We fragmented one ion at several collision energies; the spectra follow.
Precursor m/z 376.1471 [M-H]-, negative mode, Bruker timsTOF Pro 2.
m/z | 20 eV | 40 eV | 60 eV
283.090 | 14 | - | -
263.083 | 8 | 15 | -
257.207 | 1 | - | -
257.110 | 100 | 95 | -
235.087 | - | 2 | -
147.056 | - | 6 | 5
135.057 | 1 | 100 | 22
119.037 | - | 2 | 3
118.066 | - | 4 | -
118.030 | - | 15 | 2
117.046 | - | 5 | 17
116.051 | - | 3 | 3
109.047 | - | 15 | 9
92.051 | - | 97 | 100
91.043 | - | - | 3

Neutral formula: C22H20FN3O2
Connectivity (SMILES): O=C(Nc1ccccc1)Nc1ccc(C(=O)NCCc2ccccc2F)cc1
What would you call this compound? N-[2-(2-fluorophenyl)ethyl]-4-[(phenylcarbamoyl)amino]benzamide
